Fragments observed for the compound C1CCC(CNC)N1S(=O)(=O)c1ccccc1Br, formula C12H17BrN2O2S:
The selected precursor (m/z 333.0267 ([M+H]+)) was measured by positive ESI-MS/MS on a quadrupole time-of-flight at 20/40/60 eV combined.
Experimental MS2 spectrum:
strong [> 30 %]: 154.949, 218.911, 301.985, 333.027. medium [5–30 %]: 98.097, 182.956, 247.938. weak [≤ 5 %]: 84.081.
CCS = 160.1
